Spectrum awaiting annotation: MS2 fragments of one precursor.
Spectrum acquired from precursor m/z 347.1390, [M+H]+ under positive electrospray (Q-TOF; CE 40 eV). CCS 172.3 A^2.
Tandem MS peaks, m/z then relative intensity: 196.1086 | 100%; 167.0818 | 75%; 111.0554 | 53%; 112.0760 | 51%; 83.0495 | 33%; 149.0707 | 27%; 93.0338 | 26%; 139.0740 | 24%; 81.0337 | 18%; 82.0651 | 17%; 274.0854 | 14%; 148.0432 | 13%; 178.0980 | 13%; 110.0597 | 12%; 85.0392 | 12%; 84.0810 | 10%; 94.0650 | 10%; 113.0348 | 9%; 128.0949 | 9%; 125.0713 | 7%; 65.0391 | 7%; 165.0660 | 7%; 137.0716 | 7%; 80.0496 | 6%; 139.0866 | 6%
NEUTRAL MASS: 346.1311
FORMULA: C13H22N4O5S
SMILES: CCNC(=O)CN(CC1CCC(c2nc(C)no2)O1)S(C)(=O)=O
